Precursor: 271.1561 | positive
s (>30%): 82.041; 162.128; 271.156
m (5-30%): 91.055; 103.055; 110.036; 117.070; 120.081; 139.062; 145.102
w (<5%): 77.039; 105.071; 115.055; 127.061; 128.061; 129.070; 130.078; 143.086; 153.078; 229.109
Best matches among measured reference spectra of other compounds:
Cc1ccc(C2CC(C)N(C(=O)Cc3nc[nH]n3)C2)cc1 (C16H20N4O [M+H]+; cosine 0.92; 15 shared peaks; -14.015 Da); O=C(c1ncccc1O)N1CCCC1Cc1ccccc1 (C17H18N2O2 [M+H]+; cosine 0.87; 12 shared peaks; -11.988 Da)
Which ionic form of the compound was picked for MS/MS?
[M+H]+
Neutral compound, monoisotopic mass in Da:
270.1481
Candidate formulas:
C15H18N4O (+2.8 ppm), C13H23N2O2P (-3.3 ppm), C9H20F2N4O3 (-5.6 ppm); 16 CHNOPSFCl formulas within 10 ppm
Composition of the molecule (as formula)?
C15H18N4O
What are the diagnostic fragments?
91.055 = benzyl/tropylium
Output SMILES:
CC1CC(c2ccccc2)CN1C(=O)Cc1nc[nH]n1
MS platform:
Bruker timsTOF Pro 2
CE:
20/40/60 eV combined
CCS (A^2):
167.4
